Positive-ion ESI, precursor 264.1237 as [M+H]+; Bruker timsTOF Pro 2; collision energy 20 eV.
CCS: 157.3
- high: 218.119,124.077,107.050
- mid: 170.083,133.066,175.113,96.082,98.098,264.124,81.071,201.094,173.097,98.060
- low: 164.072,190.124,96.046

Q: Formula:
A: C14H17NO4
Q: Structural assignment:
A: O=C(O)C(=O)N1CCCC(COc2ccccc2)C1
